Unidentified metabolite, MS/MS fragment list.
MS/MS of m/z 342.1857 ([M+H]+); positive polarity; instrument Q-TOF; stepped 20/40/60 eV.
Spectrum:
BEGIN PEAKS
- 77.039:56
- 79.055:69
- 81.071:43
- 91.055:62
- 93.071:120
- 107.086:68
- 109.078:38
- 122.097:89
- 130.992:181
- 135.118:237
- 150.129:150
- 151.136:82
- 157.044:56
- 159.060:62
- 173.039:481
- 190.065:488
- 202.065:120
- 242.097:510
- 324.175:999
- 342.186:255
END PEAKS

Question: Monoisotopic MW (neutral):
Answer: 341.1773
Question: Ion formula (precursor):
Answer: C16H28N3O3S+
Question: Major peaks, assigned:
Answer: 324.175 C16H26N3O2S+, 242.097 C10H16N3O2S+, 151.136 C10H17N+, 150.129 C10H16N+, 135.118 C10H15+, 130.992 C3H3N2O2S+, 122.097 C8H12N+, 93.071 C7H9+
Question: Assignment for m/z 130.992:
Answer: C3H3N2O2S+
Question: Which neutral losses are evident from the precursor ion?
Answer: H2O (water) to 324.175
Question: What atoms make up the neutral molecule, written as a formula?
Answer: C16H27N3O3S
Question: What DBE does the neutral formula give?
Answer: 5
Question: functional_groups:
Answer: alcohol; sulfonamide; pyrrolidine; imidazole
Question: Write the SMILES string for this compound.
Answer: CC(C)n1cnc(S(=O)(=O)N2CCCC2C2CCCCC2O)c1
